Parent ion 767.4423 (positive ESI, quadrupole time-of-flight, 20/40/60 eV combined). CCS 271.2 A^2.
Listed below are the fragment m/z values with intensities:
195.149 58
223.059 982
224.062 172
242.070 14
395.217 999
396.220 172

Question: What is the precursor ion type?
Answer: [2M+Na]+
Question: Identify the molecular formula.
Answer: C19H28N6O2
Question: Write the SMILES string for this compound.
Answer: Cc1ccnc(-n2nccc2NC(=O)N(C)CCN2CC(C)OC(C)C2)c1
